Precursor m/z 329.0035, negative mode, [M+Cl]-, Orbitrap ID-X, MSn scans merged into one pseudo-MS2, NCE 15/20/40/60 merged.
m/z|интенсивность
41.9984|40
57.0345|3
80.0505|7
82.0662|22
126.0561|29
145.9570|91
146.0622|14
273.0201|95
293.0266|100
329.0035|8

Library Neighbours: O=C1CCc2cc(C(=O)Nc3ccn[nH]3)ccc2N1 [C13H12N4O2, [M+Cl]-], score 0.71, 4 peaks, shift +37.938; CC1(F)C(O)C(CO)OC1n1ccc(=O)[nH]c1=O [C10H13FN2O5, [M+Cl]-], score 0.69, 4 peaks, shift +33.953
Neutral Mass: 294.0338
Formula: C11H13Cl2FN2O2
Fragments: 293.0266 C11H12Cl2FN2O2-, 273.0201 C11H11Cl2N2O2-, 145.9570 C5H2Cl2N-
Diagnostic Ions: 41.9984 = cyanate
Name: (R)-4,6-DICHLORO-N-(2-FLUORO-3-HYDROXY-3-METHYLBUTYL)NICOTINAMIDE
Smiles: CC(C)(O)C(F)CNC(=O)c1cnc(Cl)cc1Cl
